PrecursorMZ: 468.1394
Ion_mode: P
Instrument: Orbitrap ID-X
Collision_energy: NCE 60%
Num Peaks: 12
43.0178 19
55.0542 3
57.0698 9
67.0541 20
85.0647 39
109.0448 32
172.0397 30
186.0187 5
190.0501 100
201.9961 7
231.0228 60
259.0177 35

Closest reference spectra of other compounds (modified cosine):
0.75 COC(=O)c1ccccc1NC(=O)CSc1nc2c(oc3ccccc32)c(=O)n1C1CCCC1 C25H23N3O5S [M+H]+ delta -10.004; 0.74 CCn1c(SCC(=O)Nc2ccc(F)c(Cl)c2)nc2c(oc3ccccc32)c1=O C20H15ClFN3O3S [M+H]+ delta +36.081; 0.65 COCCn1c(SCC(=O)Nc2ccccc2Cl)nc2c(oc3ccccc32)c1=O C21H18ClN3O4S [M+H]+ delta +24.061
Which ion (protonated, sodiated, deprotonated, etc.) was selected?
[M+H]+
Which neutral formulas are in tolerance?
C17H27F5NO4PS (+0.6 ppm), C24H22FN3O4S (+1.3 ppm), C11H18F5N9O6 (+4.5 ppm); 149 CHNOPSFCl formulas within 5 ppm
Molecular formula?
C24H22FN3O4S
Assigned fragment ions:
201.9961 C10H4NO2S+, 109.0448 C7H6F+, 85.0647 C5H9O+, 67.0541 C5H7+, 57.0698 C4H9+, 43.0178 C2H3O+
Diagnostic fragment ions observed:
109.0448 = fluorobenzyl, 57.0698 = butyl cation
Output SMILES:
O=C(CSc1nc2c(oc3ccccc32)c(=O)n1CC1CCCO1)NCc1ccc(F)cc1
